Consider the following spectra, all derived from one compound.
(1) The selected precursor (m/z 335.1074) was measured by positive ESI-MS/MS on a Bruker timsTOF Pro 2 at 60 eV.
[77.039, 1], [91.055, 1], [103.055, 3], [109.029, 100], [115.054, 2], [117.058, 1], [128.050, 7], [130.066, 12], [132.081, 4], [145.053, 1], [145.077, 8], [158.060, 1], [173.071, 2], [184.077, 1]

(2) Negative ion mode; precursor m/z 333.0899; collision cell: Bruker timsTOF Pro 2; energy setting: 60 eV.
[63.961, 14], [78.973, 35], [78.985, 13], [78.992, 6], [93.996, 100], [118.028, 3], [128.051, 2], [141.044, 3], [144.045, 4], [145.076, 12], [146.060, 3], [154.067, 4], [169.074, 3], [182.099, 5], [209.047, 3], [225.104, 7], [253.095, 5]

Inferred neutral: 334.1001 from 335.1074 as [M+H]+; 334.0972 from 333.0899 as [M-H]-
Question: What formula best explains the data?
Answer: C16H18N2O4S
Question: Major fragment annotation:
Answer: from the [M+H]+ precursor, 145.077 C9H9N2+; 132.081 C9H10N+; 130.066 C9H8N+; 128.050 C9H6N+; 109.029 C6H5O2+
Question: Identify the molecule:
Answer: N-(2-methanesulfonyl-1,2,3,4-tetrahydroisoquinolin-5-yl)-2-methylfuran-3-carboxamide
Question: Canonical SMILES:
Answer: c1cc2c(c(NC(=O)c3ccoc3C)c1)CCN(S(C)(=O)=O)C2
